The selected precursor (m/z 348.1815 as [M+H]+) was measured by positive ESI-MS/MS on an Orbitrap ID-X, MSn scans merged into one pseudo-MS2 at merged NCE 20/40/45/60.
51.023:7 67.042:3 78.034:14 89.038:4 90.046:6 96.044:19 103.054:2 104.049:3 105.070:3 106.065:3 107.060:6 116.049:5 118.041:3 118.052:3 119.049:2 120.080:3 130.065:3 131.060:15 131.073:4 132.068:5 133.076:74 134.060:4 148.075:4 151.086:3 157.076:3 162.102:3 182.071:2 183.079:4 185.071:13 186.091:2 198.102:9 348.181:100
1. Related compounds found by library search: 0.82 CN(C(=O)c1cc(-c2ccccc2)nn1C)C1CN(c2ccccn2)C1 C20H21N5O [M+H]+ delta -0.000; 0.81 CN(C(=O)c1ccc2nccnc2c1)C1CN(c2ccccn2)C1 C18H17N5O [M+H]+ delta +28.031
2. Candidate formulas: C16H26FNO6 (-0.6 ppm), C20H21N5O (-1.1 ppm), C14H26ClF4N3 (-2.6 ppm), C13H27F2NO7 (-3.8 ppm); 19 CHNOPSFCl formulas within 5 ppm
3. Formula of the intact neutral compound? C20H21N5O
4. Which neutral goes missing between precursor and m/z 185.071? C9H13N3
5. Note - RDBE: 13
6. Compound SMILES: CN(C(=O)c1ccc(Cn2ccnc2)cc1)C1CN(c2ccccn2)C1
